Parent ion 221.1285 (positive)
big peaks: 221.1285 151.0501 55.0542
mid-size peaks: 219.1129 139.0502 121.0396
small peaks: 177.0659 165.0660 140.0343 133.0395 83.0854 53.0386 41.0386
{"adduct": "[M+H]+", "formula": "C12H16N2O2", "fragments": "151.0501 C7H7N2O2+; 139.0502 C6H7N2O2+; 55.0542 C4H7+", "rdbe": "6", "groups": "carboxylic acid; pyridine", "smiles": "c1cc(C(=O)O)cnc1N1CCCCCC1", "instrument": "Orbitrap ID-X", "collision_energy": "45% (normalized)"}
